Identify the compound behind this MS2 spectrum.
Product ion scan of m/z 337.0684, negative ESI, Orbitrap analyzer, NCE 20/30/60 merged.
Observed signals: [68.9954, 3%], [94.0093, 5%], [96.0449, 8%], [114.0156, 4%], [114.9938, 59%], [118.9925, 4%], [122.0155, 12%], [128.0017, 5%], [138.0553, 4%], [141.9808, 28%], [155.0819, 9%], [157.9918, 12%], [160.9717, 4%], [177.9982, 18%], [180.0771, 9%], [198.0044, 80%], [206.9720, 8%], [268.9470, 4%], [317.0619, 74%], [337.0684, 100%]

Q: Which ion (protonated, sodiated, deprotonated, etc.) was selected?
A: [M-H]-
Q: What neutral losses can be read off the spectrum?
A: FH (hydrogen fluoride) to 317.0619
Q: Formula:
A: C12H14ClF3N4O2
Q: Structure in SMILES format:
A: O=C(CC1CCCC(=O)N1)Nc1nn(CC(F)(F)F)cc1Cl
